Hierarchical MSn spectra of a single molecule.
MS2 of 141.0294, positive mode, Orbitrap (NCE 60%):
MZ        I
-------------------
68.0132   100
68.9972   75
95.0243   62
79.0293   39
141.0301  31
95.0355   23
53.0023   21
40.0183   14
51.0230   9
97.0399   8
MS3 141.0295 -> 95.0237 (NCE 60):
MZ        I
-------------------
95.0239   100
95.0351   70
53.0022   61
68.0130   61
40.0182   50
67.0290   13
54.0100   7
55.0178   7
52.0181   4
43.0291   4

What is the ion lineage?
C5H5N2O3+ -(CH2O2)-> C4H3N2O+
Q: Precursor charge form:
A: [M+H]+
Q: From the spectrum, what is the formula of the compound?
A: C5H4N2O3
Q: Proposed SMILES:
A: c1(=O)cn[nH]cc1C(=O)O
